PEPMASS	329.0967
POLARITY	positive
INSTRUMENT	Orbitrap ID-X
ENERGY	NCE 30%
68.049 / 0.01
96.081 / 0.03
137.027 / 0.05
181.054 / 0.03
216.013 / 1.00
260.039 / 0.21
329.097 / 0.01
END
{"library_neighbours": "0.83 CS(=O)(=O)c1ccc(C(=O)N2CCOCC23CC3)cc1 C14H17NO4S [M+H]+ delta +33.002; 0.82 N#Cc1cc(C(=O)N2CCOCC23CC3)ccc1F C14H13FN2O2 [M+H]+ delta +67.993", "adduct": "[M+H]+", "neutral_mass": "328.0893", "formula": "C14H17FN2O4S", "fragments": "260.039 C10H11FNO4S+, 216.013 C8H7FNO3S+, 96.081 C6H10N+", "groups": "amide, aniline nitrogen, sulfonamide, benzene ring, morpholine, aryl fluoride", "smiles": "CS(=O)(=O)Nc1cc(C(=O)N2CCOCC23CC3)ccc1F"}
